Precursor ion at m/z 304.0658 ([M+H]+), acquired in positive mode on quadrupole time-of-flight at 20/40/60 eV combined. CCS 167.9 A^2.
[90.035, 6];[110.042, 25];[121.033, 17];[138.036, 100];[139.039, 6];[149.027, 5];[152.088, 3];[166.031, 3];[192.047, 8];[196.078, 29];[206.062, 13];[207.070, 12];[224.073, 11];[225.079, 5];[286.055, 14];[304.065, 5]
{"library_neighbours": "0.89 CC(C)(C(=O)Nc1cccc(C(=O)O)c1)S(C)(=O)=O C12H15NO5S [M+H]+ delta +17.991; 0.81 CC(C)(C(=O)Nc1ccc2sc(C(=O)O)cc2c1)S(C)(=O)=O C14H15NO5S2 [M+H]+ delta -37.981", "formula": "C12H14FNO5S", "smiles": "CC(C)(C(=O)Nc1cc(C(=O)O)ccc1F)S(C)(=O)=O"}
